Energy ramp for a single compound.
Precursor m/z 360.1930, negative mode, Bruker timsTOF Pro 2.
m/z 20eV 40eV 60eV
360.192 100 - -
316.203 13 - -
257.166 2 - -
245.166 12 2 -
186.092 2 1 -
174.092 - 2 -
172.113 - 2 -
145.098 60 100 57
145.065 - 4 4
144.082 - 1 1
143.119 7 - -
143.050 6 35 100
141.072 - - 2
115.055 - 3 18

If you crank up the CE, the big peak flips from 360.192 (C19H26N3O4-) to 143.050 (C10H7O-).
adduct	[M-H]-
formula	C19H27N3O4
name	2-[2-(2-acetyl-1,2,3,4-tetrahydroisoquinolin-1-yl)-N-[2-(dimethylamino)ethyl]acetamido]acetic acid
smiles	CC(=O)N1CCc2ccccc2C1CC(=O)N(CCN(C)C)CC(=O)O
